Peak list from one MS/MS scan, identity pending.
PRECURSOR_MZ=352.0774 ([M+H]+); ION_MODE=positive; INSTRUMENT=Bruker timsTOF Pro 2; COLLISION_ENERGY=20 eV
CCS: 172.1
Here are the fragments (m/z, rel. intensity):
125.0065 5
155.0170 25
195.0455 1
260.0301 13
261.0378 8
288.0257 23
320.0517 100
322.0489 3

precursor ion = C17H19ClNO3S+
formula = C17H18ClNO3S
smiles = COCc1ccsc1C(=O)N1CCCc2c(Cl)ccc(OC)c21
